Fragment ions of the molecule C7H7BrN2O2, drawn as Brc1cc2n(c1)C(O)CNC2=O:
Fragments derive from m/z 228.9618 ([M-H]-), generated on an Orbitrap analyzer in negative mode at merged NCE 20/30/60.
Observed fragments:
41.9981[3%] "CNO-"; 78.9183[84%] "Br-"; 84.0088[13%] "C3H2NO2-"; 143.9451[54%] "C4H3BrN-"; 168.9400[8%] "C5H2BrN2-"; 198.9510[7%] "C6H4BrN2O-"; 200.9667[17%] "C6H6BrN2O-"; 210.9511[18%] "C7H4BrN2O-"; 228.9612[100%] "C7H6BrN2O2-"
